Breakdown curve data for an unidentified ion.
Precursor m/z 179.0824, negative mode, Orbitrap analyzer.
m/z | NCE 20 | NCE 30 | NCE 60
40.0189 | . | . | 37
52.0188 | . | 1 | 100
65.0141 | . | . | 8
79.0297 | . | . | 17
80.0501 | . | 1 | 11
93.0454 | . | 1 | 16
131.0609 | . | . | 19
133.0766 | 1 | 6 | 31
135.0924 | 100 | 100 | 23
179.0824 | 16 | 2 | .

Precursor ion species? [M-H]-. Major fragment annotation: 135.0924 C8H11N2-; 133.0766 C8H9N2-; 131.0609 C8H7N2-; 93.0454 C5H5N2-; 79.0297 C4H3N2-. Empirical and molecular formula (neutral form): C9H12N2O2. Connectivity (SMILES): C1(C)CCc2[nH]nc(C(=O)O)c2C1.
